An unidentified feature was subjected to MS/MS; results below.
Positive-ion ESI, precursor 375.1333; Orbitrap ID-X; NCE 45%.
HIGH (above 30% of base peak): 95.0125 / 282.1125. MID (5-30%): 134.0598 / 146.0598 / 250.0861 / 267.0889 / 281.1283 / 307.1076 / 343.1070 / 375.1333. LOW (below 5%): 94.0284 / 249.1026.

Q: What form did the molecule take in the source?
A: [M+H]+
Q: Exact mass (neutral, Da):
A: 374.1267
Q: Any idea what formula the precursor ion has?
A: C22H19N2O4+
Q: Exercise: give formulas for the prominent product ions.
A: 343.1070 C21H15N2O3+, 307.1076 C18H15N2O3+, 281.1283 C17H17N2O2+, 250.0861 C16H12NO2+, 249.1026 C16H13N2O+, 95.0125 C5H3O2+, 94.0284 C5H4NO+
Q: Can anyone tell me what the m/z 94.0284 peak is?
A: C5H4NO+
Q: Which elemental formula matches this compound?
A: C22H18N2O4
Q: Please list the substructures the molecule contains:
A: amide, methoxy, benzene ring, pyridine, furan
Q: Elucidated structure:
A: c1(=O)c(-c2ccccc2OC)c(NC(=O)c2ccco2)n(C)c2ccccc12
